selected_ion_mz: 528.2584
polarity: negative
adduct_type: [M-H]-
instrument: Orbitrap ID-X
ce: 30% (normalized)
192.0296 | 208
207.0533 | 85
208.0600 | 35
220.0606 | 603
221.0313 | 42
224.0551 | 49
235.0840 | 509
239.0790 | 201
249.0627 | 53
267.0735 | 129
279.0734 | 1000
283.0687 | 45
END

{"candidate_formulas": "C25H47Cl2FNO3P (+0.4 ppm), C29H39NO8 (-3.6 ppm), C17H37ClF5N9O2 (-4.2 ppm); 104 CHNOPSFCl formulas within 5 ppm", "formula": "C29H39NO8", "class": "Carboxylic acids and derivatives / Amino acids, peptides, and analogues", "smiles": "COc1cc2c(c(O)c1OCC=C(C)CCC=C(C)CCC=C(C)C)CN(C(CCC(=O)O)C(=O)O)C2=O"}
